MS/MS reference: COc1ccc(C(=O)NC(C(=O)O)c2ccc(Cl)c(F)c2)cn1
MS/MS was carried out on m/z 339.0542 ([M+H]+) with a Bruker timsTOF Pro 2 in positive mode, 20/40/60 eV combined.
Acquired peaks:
strong (>30%): 293.050 339.055
medium (5-30%): 108.045 109.053 149.072 153.067 163.051
Ion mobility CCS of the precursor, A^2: 183.5
